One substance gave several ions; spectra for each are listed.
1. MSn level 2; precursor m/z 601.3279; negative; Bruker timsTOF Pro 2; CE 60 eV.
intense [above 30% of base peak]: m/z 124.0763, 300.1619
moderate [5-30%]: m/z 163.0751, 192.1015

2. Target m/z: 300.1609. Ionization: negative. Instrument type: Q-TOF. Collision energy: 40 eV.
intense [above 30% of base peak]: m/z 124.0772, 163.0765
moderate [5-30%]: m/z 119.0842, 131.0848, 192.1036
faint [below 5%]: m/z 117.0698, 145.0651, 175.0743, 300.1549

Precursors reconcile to 301.1676 from 601.3279 as [2M-H]-; 301.1682 from 300.1609 as [M-H]-.
Question: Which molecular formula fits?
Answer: C18H23NO3
Question: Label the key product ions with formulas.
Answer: from the [2M-H]- precursor, 300.1619 C18H22NO3-, 192.1015 C11H14NO2-, 163.0751 C10H11O2-, 124.0763 C7H10NO-
Question: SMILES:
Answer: c1ccc(C)cc1CC(CNC(=O)C1CC=CCC1)C(=O)O
Question: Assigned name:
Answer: 3-[(cyclohex-3-en-1-yl)formamido]-2-[(3-methylphenyl)methyl]propanoic acid
